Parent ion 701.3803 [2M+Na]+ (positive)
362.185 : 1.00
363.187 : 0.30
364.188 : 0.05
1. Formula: C20H25N3O2
2. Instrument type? Bruker timsTOF Pro 2
3. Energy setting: 20/40/60 eV combined
4. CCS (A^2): 262.0
